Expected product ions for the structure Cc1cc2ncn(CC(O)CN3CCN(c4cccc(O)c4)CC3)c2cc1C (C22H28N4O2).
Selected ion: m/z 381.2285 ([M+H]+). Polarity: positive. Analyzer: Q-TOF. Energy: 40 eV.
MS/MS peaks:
INTENSE [over 30%]:
148.076 [C9H10NO+], 191.118 [C11H15N2O+], 235.144 [C13H19N2O2+]
MODERATE [5 to 30%]:
70.065 [C4H8N+], 161.107 [C10H13N2+], 176.094 [C10H12N2O+]
FAINT [up to 5%]:
100.076 [C5H10NO+], 120.044 [C7H6NO+], 147.092 [C9H11N2+], 203.118 [C12H15N2O+]
